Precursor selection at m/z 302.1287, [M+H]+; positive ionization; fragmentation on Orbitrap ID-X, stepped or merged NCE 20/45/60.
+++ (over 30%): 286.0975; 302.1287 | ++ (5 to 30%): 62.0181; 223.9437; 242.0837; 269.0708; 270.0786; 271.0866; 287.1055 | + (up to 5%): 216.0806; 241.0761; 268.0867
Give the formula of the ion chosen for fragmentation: C19H16N3O+. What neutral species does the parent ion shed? CH3 (a methyl radical) to 287.1055. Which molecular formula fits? C19H15N3O. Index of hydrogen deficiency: 14. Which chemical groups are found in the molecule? methoxy; nitrile; benzene ring; pyridine. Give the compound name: 2-amino-6-methoxy-4,5-diphenylnicotinonitrile. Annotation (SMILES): COc1nc(N)c(C#N)c(-c2ccccc2)c1-c1ccccc1.
